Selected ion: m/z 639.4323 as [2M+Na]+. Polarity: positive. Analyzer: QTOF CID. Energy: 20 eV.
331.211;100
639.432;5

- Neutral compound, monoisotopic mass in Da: 308.2212
- Best-fit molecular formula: C16H28N4O2
